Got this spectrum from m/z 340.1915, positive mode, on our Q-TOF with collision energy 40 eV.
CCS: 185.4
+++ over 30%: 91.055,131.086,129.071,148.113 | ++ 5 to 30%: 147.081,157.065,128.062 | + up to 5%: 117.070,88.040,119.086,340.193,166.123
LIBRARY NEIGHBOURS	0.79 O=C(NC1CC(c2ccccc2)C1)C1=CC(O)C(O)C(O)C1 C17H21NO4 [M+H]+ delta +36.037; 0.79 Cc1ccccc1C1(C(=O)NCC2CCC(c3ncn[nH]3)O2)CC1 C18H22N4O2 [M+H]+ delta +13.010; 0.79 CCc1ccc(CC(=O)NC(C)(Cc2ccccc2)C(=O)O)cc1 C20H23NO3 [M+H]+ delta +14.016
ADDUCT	[M+H]+
CANDIDATE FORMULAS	C15H31Cl2N3O (-0.6 ppm), C13H27ClFN5O2 (+1.5 ppm), C12H27FN5O3P (+2.0 ppm), C21H25NO3 (+2.3 ppm), C15H30ClNO5 (+8.8 ppm); 31 CHNOPSFCl formulas within 10 ppm
FORMULA	C21H25NO3
FRAGMENTS	131.086 C10H11+, 129.071 C10H9+, 91.055 C7H7+
SMILES	CC(NC(=O)C1(O)CCc2ccccc2C1)C(O)Cc1ccccc1
